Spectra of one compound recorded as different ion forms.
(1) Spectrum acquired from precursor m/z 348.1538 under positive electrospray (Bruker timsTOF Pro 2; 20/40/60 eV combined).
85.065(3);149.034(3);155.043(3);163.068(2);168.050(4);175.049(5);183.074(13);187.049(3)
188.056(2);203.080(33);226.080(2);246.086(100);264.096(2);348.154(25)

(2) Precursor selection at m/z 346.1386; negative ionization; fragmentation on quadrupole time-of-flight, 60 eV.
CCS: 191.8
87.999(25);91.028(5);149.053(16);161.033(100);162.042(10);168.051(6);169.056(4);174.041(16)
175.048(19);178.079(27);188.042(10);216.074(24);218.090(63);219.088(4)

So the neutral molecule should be 347.1465 from 348.1538 as [M+H]+; 347.1459 from 346.1386 as [M-H]-.
- Candidate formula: C15H20F3N3O3
- Formula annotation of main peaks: from the [M+H]+ precursor, 203.080 C9H10F3N2+; 175.049 C7H6F3N2+
- Putative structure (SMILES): O=C(OCC1CCCO1)N1CCC(c2ncc(C(F)(F)F)[nH]2)CC1
